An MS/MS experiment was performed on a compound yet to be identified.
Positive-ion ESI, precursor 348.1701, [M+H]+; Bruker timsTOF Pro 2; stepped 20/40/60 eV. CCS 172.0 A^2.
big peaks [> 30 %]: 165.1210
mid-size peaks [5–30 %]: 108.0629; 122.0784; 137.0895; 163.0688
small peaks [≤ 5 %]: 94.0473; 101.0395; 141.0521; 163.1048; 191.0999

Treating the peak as [M+H]+ leaves a neutral of 348.1701 - 1.0073 = 347.1628 Da.
Accurate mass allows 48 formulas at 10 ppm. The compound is C16H21F4N3O (+2.2 ppm, 6 rings plus double bonds).
Working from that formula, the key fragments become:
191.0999 C8H13F2N2O+, loss of C8H9F2N
165.1210 C7H15F2N2+, loss of C9H7F2NO
163.0688 C6H9F2N2O+, loss of C10H13F2N
137.0895 C5H11F2N2+, loss of C11H11F2NO
122.0784 C5H10F2N+, loss of C11H12F2N2O
108.0629 C4H8F2N+, loss of C12H14F2N2O
94.0473 C3H6F2N+, loss of C13H16F2N2O
Assign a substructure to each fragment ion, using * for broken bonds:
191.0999 *C(=O)N1CCCN(CC(F)F)CC1
165.1210 *N1CCCN(CC(F)F)CC1
It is 4-(2,2-difluoroethyl)-N-[1-(2,3-difluorophenyl)ethyl]-1,4-diazepane-1-carboxamide, C16H21F4N3O; SMILES string CC(NC(=O)N1CCCN(CC(F)F)CC1)c1cccc(F)c1F.
Configuration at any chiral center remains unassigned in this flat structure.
